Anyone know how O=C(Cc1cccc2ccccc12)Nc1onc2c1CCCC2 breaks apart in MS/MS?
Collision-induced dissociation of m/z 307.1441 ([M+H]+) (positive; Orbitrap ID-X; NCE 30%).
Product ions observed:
mz_array: [79.0538, 94.0647, 96.0803, 122.0596, 139.0862, 140.0702, 141.0695, 307.1440]
intensity_array: [0.021, 0.104, 0.309, 0.145, 1.000, 0.061, 0.088, 0.021]
assignment: [null, "C6H8N+", "C6H10N+", "C7H8NO+", "C7H11N2O+", null, "C11H9+", "C19H19N2O2+"]
